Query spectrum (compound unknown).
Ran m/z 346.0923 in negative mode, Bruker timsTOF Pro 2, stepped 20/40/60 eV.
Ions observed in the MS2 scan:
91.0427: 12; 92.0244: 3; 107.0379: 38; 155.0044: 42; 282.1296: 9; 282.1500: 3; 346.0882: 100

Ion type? [M-H]-. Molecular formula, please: C13H21N3O4S2. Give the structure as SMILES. CN(C)CC1CCN(S(=O)(=O)c2ccc(S(N)(=O)=O)cc2)C1.
